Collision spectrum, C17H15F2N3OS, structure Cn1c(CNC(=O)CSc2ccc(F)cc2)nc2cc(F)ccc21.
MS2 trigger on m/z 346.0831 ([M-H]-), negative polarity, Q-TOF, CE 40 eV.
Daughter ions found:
strong (>30%): 127.0028
medium (5-30%): 95.0303 149.0521
CCS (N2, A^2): 177.9
